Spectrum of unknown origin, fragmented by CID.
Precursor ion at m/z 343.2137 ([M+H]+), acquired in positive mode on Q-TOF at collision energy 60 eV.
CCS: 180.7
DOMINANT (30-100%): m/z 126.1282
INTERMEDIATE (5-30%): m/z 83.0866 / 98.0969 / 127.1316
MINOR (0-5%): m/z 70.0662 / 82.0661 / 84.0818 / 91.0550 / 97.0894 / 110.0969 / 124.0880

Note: [M+H]+ assumed; M = 343.2137 - 1.0073 = 342.2064 Da.
Taking C19H26N4O2 from the 33 candidates at 10 ppm (+2.5 ppm error, RDBE 9).
Explained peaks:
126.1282 C8H16N+, loss of C11H11N3O2
110.0969 C7H12N+, loss of C12H15N3O2
98.0969 C6H12N+, loss of C13H15N3O2
97.0894 C6H11N+, loss of C13H16N3O2
91.0550 C7H7+, loss of C12H20N4O2
84.0818 C5H10N+, loss of C14H17N3O2; tetrahydropyridinium (piperidine type)
83.0866 C6H11+, loss of C13H16N4O2
82.0661 C5H8N+, loss of C14H19N3O2
Cleavage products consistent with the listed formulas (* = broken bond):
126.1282 *CCN1CCCCC1C
110.0969 *CN1CCCCC1C
98.0969 *N1CCCCC1C
97.0894 *N1CCCCC1C
Our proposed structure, CC1CCCCN1CCOc1ccccc1C(=O)Nc1cnn(C)c1, matches the formula C19H26N4O2.
